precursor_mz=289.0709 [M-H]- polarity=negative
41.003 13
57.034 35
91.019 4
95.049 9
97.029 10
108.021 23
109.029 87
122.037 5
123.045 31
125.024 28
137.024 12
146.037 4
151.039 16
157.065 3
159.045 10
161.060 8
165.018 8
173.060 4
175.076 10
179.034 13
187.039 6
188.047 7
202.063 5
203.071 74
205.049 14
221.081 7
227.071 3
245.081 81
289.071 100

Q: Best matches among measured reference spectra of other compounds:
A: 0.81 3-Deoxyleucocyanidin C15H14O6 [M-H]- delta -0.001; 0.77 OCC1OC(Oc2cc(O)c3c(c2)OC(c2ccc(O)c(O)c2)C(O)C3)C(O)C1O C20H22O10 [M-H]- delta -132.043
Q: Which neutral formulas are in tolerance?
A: C14H9F3N4 (+0.8 ppm), C7H17F2N4O2PS (+1.3 ppm), C10H14F4O5 (+1.5 ppm), C15H14O6 (-3.0 ppm); 23 CHNOPSFCl formulas within 5 ppm
Q: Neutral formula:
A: C15H14O6
Q: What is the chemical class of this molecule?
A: Flavonoids / Flavans
Q: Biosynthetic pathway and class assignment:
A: Shikimates and Phenylpropanoids; Flavonoids; Flavan-3-ols
Q: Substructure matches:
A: phenol; alcohol; benzene ring
Q: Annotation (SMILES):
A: Oc1cc(O)c2c(c1)OC(c1ccc(O)c(O)c1)C(O)C2
Q: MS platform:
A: Orbitrap ID-X, MSn scans merged into one pseudo-MS2
Q: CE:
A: stepped or merged NCE 20/30/40/60
